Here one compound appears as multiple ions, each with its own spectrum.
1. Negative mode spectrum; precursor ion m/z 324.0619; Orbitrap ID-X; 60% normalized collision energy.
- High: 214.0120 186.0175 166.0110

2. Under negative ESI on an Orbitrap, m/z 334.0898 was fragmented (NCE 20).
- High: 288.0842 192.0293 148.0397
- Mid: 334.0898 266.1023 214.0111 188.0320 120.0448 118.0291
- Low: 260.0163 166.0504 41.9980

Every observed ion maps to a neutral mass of 289.0925 from 324.0619 as [M+Cl]-; 289.0916 from 334.0898 as [M+HCOO]-.
Molecular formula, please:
C13H14F3NO3
Identify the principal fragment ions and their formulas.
from the [M+HCOO]- precursor, 288.0842 C13H13F3NO3-, 148.0397 C8H6NO2-, 120.0448 C7H6NO-, 118.0291 C7H4NO-, 41.9980 CNO-
Please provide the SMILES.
CC(C)(C)OC(=O)Nc1cc(C=O)cc(C(F)(F)F)c1
